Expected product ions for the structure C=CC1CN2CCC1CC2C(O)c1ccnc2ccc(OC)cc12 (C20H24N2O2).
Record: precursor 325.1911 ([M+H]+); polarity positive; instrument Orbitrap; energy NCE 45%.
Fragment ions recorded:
81.070 : 100
79.054 : 56
184.076 : 54
172.076 : 53
160.075 : 51
186.091 : 35
325.191 : 35
307.180 : 34
253.133 : 28
198.091 : 28
173.083 : 20
251.117 : 16
67.054 : 16
134.096 : 14
174.091 : 13
82.065 : 13
